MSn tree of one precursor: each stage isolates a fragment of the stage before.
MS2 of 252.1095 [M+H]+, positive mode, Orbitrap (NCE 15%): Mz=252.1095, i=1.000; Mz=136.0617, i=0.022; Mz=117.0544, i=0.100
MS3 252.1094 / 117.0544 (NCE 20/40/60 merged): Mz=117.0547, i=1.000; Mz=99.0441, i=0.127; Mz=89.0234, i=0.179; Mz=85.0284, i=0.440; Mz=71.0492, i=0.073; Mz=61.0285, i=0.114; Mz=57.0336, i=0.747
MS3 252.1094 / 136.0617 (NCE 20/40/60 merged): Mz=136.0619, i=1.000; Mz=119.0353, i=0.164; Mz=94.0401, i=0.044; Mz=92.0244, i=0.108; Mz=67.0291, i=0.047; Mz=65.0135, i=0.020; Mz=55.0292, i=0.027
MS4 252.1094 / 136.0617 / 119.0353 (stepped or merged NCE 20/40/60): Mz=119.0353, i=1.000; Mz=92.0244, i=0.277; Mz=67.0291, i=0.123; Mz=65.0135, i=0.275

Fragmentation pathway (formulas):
C10H14N5O3+, minus C5H5N5 gives C5H9O3+
C10H14N5O3+, minus C5H8O3 gives C5H6N5+, minus H3N gives C5H3N4+
Composition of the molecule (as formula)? C10H13N5O3
SMILES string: COC(=O)C(O)CCn1cnc2c(N)ncnc21
